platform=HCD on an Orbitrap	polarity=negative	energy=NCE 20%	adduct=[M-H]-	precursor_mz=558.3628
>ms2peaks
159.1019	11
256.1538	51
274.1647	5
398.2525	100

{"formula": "C29H53NO9", "smiles": "CC(C)CCCCC(CC(=O)NC(CO)C(=O)O)OC(=O)CC(CCC(C)C)OC(=O)CC(O)CCC(C)C"}
